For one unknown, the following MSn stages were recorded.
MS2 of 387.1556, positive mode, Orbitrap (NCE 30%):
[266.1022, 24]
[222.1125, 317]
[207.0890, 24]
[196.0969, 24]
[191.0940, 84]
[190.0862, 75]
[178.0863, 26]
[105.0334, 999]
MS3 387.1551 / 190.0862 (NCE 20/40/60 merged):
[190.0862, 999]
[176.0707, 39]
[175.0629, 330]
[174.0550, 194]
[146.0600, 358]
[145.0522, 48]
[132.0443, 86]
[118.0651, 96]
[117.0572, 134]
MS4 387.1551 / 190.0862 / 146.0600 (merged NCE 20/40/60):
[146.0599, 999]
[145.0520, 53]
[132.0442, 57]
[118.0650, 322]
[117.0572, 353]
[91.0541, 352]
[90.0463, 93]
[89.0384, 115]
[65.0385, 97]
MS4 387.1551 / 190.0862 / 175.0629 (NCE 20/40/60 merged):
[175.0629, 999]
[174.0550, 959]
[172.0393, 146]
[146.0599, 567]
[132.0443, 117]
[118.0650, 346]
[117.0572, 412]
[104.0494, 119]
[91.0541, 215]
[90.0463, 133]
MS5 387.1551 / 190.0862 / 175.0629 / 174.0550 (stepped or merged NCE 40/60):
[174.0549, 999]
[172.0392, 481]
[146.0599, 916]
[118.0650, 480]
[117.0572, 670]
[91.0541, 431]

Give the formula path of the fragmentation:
C20H23N2O6+, minus C9H11NO4 gives C11H12NO2+, minus C2H4O gives C9H8NO+
C20H23N2O6+, minus C9H11NO4 gives C11H12NO2+, minus CH3 gives C10H9NO2+, minus H gives C10H8NO2+
ADDUCT	[M+H]+
FORMULA	C20H22N2O6
SMILES	COc1cc(N2CC(CNC(=O)c3ccccc3)OC2=O)cc(OC)c1OC
